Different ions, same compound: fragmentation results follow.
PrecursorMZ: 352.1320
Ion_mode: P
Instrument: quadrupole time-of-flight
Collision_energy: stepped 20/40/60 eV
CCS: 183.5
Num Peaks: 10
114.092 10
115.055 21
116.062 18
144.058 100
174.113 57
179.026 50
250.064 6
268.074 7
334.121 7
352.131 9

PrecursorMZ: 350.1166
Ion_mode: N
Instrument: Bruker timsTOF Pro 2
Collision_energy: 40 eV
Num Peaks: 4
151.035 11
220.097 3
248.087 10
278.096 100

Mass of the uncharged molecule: 351.1247 from 352.1320 as [M+H]+; 351.1239 from 350.1166 as [M-H]-.
{"formula": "C18H22ClNO4", "fragments": "from the [M-H]- precursor, 278.096 C15H17ClNO2-; 248.087 C14H15ClNO-; 220.097 C12H14NO3-", "smiles": "O=C(O)CCN(C(=O)C1CC1c1cccc(Cl)c1)C1CCOCC1"}
